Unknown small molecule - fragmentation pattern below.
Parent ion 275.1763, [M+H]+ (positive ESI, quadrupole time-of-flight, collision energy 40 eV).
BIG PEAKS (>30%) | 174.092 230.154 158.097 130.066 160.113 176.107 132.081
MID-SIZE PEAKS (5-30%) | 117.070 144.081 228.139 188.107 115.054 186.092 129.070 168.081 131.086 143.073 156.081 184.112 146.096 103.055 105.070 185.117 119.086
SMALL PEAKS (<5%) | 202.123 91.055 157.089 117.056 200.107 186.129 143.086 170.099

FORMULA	C16H22N2O2
SMILES	C(N)(=O)C1Cc2ccccc2CN1CCOC1CCC1
